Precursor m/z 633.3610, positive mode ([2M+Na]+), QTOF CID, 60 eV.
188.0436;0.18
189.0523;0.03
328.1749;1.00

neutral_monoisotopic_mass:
305.1852
Neutral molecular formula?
C15H23N5O2
Main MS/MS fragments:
328.1749 C15H23N5NaO2+, 188.0436 C7H7N3NaO2+
Groups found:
methoxy; tertiary amine; urea; pyrrolidine; pyrimidine
Elucidated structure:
COc1ccnc(CNC(=O)N2CCC3(CCN(C)C3)C2)n1
Name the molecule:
N-[(4-methoxypyrimidin-2-yl)methyl]-7-methyl-2,7-diazaspiro[4.4]nonane-2-carboxamide
